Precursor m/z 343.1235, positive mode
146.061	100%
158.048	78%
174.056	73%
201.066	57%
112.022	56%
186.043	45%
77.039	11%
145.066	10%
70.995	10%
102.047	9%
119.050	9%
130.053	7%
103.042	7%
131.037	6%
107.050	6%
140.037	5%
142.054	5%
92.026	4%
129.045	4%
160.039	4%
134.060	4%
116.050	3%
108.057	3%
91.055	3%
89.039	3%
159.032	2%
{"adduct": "[M+H]+", "neutral_mass": "342.1150", "candidate_formulas": "C12H13F3N8O (-0.6 ppm), C17H18N4O2S (+3.4 ppm), C20H20FO2P (-6.6 ppm); 78 CHNOPSFCl formulas within 10 ppm", "formula": "C17H18N4O2S", "smiles": "COc1ccc(-c2n[nH]cc2C(=O)N(C)Cc2csc(C)n2)cc1", "instrument": "Bruker timsTOF Pro 2", "collision_energy": "60 eV"}
